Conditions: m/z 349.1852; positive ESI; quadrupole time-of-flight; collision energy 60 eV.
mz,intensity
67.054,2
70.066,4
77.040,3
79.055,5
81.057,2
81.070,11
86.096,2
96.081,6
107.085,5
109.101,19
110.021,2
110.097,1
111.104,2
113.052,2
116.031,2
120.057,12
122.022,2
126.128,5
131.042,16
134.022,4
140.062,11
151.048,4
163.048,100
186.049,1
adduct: [M+H]+
formula: C15H23F3N4O2
smiles: Cn1cc(CNC(=O)NC2CC(C)(C)OC2(C)C)c(C(F)(F)F)n1
